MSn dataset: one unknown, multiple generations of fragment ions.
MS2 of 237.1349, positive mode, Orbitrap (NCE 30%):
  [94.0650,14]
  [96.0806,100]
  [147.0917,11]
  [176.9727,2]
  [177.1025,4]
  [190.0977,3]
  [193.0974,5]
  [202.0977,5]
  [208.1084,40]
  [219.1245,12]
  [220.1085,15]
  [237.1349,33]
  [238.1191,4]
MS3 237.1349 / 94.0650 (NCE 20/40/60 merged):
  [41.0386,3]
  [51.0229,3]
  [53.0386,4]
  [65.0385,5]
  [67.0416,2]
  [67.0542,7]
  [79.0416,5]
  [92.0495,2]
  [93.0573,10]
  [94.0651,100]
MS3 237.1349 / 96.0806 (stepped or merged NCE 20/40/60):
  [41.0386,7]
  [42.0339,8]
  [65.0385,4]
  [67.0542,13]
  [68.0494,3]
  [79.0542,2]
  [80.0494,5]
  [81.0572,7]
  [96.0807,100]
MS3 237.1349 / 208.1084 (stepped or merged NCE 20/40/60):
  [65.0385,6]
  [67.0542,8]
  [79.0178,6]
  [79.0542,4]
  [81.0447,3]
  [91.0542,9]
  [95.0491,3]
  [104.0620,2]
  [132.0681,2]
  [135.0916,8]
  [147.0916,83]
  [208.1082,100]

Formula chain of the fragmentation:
C11H17N4O2+, minus C5H9N3O2 gives C6H8N+
C11H17N4O2+, minus C5H7N3O2 gives C6H10N+
C11H17N4O2+, minus CH3N gives C10H14N3O2+
Which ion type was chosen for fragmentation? [M+H]+. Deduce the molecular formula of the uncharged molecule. C11H16N4O2. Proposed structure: NC(=O)c1cc2n(n1)CC1(CCNCC1)OC2.
